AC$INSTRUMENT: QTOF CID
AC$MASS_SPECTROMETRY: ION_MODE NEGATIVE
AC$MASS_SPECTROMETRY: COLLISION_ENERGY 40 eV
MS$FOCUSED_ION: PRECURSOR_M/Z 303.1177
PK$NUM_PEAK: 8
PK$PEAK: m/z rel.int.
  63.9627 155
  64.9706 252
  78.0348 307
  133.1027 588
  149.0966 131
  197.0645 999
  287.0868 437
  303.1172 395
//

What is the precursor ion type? [M-H]-. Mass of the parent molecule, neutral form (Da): 304.1245. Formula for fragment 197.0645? C10H13O2S-. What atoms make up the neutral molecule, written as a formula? C16H20N2O2S. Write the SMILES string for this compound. CC(C)(C)c1ccc(S(=O)(=O)NCc2ccncc2)cc1.
